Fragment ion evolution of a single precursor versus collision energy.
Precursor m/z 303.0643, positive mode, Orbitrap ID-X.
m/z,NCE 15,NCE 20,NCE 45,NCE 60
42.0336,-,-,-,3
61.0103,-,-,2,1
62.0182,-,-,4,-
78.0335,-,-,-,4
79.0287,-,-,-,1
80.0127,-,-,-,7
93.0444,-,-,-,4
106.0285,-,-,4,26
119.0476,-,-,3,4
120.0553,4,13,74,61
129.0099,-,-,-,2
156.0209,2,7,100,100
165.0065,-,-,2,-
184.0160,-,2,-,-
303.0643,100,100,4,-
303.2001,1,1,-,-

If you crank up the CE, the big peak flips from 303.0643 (C14H12ClN4O2+) to 156.0209 (C7H7ClNO+).
Question: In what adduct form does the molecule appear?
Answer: [M+H]+
Question: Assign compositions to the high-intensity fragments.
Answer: 156.0209 C7H7ClNO+, 120.0553 C6H6N3+, 106.0285 C6H4NO+
Question: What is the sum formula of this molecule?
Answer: C14H11ClN4O2
Question: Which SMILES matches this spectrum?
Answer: COc1ccc(NC(=O)c2ccc3nccn3n2)cc1Cl
